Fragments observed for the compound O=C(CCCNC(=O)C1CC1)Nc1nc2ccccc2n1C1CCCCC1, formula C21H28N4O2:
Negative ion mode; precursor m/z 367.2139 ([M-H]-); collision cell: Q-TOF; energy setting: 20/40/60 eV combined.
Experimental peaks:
(131.0485, 9), (132.0565, 100), (152.0731, 4), (214.1349, 76), (367.2125, 77)
CCS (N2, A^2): 202.2
